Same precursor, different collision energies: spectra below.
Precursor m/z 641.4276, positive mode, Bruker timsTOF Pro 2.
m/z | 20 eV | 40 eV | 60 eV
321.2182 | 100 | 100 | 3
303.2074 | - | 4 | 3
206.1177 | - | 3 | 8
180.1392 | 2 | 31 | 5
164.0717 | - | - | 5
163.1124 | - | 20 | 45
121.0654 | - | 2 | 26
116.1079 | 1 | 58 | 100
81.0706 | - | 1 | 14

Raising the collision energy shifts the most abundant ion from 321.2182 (C18H29N2O3+) to 116.1079 (C6H14NO+).
adduct: [2M+H]+
fragments: 321.2182 C18H29N2O3+, 180.1392 C11H18NO+, 163.1124 C11H15O+, 121.0654 C8H9O+, 116.1079 C6H14NO+, 81.0706 C6H9+
formula: C18H28N2O3
smiles: CC(C)Oc1ccc(CCNC(=O)NC2CCC(CO)C2)cc1
